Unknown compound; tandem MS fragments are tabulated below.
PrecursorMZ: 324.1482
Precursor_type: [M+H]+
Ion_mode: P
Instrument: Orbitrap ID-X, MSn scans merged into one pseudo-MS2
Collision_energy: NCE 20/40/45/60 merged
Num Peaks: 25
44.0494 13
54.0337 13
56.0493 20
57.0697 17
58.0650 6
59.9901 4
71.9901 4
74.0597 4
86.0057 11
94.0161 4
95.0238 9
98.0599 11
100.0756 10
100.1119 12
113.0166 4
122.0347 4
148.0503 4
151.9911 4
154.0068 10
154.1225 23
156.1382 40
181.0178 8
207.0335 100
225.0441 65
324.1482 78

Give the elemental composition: C14H21N5O2S
Structure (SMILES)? CC(C)CN1CCOC(CNc2nnc(-c3ccon3)s2)C1
